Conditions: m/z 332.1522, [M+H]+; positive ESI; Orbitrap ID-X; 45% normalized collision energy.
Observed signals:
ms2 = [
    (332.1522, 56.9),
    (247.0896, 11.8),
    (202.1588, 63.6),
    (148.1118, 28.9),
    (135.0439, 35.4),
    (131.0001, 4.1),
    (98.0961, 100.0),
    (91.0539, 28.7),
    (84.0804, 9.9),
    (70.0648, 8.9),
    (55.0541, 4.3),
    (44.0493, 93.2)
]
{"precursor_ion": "C18H23ClN3O+", "formula": "C18H22ClN3O", "smiles": "Clc1cnc(OC2CCN(CCCc3ccccc3)CC2)nc1"}
